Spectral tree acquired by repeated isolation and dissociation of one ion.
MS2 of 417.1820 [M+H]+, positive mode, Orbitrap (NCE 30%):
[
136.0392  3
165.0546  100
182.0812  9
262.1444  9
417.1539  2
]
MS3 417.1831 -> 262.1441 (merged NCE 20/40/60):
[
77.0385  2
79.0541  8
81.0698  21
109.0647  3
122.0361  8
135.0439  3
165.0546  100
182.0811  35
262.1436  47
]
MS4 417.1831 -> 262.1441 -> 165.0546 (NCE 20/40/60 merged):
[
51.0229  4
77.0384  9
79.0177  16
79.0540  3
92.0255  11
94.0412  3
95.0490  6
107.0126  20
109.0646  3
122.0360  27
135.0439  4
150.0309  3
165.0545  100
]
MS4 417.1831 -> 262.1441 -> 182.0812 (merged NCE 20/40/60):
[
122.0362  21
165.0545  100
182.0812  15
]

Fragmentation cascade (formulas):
C22H26FN2O5+ -(C7H6FNO2)-> C15H20NO3+ -(C6H11N)-> C9H9O3+
C22H26FN2O5+ -(C7H6FNO2)-> C15H20NO3+ -(C6H8)-> C9H12NO3+
{"formula": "C22H25FN2O5", "smiles": "COc1ccc(C(=O)NC2CCCC(OC(=O)Nc3ccc(F)cc3)C2)c(OC)c1"}
